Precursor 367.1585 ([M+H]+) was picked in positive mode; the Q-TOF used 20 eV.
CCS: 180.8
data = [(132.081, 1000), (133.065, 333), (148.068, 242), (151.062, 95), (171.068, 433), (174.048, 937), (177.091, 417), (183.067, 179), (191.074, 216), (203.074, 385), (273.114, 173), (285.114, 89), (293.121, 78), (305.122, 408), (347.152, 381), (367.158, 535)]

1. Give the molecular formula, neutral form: C17H20F2N4O3
2. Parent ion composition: C17H21F2N4O3+
3. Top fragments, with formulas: 347.152 C17H20FN4O3+, 305.122 C15H15F2N4O+, 203.074 C7H9F2N4O+, 177.091 C11H13O2+, 174.048 C6H6F2N3O+, 171.068 C6H8FN4O+, 133.065 C9H9O+, 132.081 C9H10N+
4. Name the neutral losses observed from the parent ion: FH (hydrogen fluoride) to 347.152
5. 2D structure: Cn1cc(NC(=O)NCC2(c3ccccc3)COCCO2)c(C(F)F)n1
